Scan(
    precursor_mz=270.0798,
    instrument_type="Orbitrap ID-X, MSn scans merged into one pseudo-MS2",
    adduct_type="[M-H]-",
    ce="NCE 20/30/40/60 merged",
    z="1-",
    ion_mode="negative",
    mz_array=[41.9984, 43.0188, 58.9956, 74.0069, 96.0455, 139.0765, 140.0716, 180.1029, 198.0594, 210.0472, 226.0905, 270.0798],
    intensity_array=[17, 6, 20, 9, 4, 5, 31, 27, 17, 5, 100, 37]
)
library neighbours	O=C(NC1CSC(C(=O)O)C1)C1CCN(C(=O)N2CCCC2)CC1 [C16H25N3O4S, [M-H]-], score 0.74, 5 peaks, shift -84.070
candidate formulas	C13H18FNS2 (+2.2 ppm), C12H17NO4S (-2.8 ppm), C10H11F2N5O2 (-3.7 ppm); 9 CHNOPSFCl formulas within 5 ppm
formula	C12H17NO4S
fragments	226.0905 C11H16NO2S-; 198.0594 C9H12NO2S-; 180.1029 C10H14NO2-; 140.0716 C7H10NO2-; 74.0069 C2H4NS-; 58.9956 C2H3S-; 43.0188 C2H3O-; 41.9984 CNO-
groups	carboxylic acid; amide; thioether
smiles	C1CC2OC1CC2C(=O)NC1CSC(C(=O)O)C1
